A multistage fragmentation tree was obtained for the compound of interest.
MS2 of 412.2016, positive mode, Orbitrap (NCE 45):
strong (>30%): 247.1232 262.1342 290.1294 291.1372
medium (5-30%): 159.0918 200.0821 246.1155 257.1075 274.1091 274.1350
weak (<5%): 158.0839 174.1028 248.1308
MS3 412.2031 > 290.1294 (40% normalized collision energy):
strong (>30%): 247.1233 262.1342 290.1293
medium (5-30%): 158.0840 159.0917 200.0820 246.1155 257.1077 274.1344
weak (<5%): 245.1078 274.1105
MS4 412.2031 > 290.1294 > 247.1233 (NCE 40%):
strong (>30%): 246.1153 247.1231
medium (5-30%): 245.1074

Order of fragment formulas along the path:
C26H26N3O2+ -(C8H10O)-> C18H16N3O+ -(CHNO)-> C17H15N2+
Adduct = [M+H]+
Formula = C26H25N3O2
Class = Quinolines and derivatives / Aminoquinolines and derivatives
Smiles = CCc1ccc(OCc2ccccc2C(=O)Nc2ccc3nc(C)cc(N)c3c2)cc1
